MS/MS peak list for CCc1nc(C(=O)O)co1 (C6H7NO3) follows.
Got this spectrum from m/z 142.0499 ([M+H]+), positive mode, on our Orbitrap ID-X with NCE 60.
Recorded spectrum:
40.0180;13%|41.0384;100%|52.0179;10%|54.0336;3%|55.0176;3%|56.0492;2%|68.0127;30%|68.0491;13%|69.0331;3%|80.0491;7%|96.0440;70%|142.0495;6%
